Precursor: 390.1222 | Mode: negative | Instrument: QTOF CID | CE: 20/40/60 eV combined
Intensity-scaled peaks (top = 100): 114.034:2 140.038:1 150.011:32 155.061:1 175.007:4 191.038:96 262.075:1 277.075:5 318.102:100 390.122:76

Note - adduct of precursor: [M-H]-. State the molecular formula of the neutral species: C19H22ClN3O4. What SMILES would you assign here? C(CN(CC1CCCO1)C(=O)c1cn(-c2ccc(Cl)cc2)nc1C)C(=O)O. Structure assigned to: 3-{1-[1-(4-chlorophenyl)-3-methyl-1H-pyrazol-4-yl]-N-[(oxolan-2-yl)methyl]formamido}propanoic acid.
